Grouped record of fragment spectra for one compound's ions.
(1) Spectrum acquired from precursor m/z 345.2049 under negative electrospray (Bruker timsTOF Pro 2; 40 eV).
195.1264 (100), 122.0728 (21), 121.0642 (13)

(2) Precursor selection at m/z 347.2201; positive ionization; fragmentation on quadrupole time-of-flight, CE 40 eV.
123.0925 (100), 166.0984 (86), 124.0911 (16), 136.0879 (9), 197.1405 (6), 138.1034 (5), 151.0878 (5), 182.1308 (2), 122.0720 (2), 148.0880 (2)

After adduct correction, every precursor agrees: 346.2122 from 345.2049 as [M-H]-, 346.2128 from 347.2201 as [M+H]+.
- Which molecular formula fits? C17H26N6O2
- Annotate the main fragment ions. from the [M-H]- precursor, 195.1264 C9H15N4O-, 122.0728 C6H8N3-
- Propose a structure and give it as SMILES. Cc1n[nH]c(C2CCOC2CN(C)C(=O)Cc2c(C)nn(C)c2C)n1
